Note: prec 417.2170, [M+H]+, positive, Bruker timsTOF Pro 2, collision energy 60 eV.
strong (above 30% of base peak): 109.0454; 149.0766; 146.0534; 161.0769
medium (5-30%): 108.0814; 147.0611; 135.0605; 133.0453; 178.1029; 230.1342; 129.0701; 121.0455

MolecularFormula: C21H28F4N2O2. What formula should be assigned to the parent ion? C21H29F4N2O2+. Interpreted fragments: 230.1342 C15H17FN+, 178.1029 C11H13FN+, 149.0766 C10H10F+, 135.0605 C9H8F+, 133.0453 C9H6F+. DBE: 7. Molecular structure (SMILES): CC(C)(C)OC1CC(N2CCC(c3ccc(F)cc3)C(NC(=O)C(F)(F)F)C2)C1.
